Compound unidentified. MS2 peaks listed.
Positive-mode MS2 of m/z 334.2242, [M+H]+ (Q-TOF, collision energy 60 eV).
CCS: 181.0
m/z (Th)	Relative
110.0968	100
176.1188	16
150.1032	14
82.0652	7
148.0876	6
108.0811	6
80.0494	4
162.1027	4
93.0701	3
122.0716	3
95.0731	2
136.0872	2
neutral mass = 333.2165
precursor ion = C17H28N5O2+
formula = C17H27N5O2
rdbe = 7
groups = amide, tertiary amine, piperidine, morpholine
name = 1-(morpholin-4-yl)-2-(4-{5H,6H,7H-pyrrolo[2,1-c][1,2,4]triazol-3-yl}piperidin-1-yl)propan-1-one
smiles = CC(C(=O)N1CCOCC1)N1CCC(c2nnc3n2CCC3)CC1
